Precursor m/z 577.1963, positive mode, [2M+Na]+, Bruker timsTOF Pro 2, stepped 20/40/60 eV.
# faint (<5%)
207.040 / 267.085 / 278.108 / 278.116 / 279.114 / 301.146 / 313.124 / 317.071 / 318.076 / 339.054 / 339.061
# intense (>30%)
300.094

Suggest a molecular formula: C14H13F2N3O
